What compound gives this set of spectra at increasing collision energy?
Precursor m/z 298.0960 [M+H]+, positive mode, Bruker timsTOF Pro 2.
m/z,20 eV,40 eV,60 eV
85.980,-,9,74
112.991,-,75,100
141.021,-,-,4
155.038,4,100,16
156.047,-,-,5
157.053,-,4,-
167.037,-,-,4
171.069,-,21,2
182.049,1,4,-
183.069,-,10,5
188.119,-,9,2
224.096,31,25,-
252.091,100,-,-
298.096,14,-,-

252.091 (C12H15ClN3O+) is most intense at low collision energy but is overtaken by 112.991 (C4H2ClN2+) at high collision energy.
Fragments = 252.091 C12H15ClN3O+; 224.096 C11H15ClN3+; 155.038 C7H8ClN2+; 112.991 C4H2ClN2+
Formula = C13H16ClN3O3
Smiles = CC(C)c1ncc(Cl)c(C(=O)NC2(C(=O)O)CCC2)n1
